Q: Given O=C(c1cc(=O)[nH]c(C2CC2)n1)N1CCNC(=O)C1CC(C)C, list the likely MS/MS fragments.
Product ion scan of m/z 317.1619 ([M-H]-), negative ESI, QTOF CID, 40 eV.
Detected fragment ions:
66.0356 (65), 134.0489 (683), 135.0566 (999), 160.0521 (320), 178.0628 (380), 189.0654 (48), 204.0782 (148), 259.0834 (118), 260.0910 (57), 274.1566 (201), 299.1510 (144), 317.1629 (380)
